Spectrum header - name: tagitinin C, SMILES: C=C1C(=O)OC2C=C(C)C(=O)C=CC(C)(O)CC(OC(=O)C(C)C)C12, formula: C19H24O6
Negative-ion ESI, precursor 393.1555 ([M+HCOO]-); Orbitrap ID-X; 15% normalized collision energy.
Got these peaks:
     peak_mz       height
      44.998          100
      87.045           59
     215.107            7
     217.123           13
     259.096            7
     261.112            3
     393.154            6
